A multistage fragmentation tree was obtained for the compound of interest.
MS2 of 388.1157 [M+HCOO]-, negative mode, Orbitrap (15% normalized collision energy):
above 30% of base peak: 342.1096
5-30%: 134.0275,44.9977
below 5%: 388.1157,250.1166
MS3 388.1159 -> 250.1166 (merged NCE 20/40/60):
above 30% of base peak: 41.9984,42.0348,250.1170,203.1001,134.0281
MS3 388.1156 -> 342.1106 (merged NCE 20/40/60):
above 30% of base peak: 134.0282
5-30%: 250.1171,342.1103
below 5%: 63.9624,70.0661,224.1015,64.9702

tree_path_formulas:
C13H21F3N3O5S- -(CH2O2)-> C12H19F3N3O3S-
FORMULA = C12H20F3N3O3S
SMILES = O=C(NCC1CCN(CC(F)(F)F)C1)N1CCS(=O)(=O)CC1
